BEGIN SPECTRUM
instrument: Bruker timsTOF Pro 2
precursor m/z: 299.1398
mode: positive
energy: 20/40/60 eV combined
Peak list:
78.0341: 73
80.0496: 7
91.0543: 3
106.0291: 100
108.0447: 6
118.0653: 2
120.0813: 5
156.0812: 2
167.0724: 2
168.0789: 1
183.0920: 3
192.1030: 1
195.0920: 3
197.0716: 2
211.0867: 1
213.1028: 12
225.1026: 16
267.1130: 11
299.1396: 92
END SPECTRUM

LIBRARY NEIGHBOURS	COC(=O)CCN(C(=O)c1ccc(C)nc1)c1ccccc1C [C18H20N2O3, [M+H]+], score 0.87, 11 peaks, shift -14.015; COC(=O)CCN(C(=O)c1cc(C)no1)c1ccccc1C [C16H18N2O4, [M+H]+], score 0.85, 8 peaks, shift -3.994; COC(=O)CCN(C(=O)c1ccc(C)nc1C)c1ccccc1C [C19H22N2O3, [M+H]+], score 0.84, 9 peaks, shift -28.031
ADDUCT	[M+H]+
FORMULA	C17H18N2O3
FRAGMENTS	225.1026 C14H13N2O+, 106.0291 C6H4NO+, 78.0341 C5H4N+
RDBE	10
SMILES	COC(=O)CCN(C(=O)c1cccnc1)c1ccccc1C
